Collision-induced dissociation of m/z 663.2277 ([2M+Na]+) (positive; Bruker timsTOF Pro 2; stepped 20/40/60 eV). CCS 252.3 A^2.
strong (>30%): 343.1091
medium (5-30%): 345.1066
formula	C16H20N2O3S
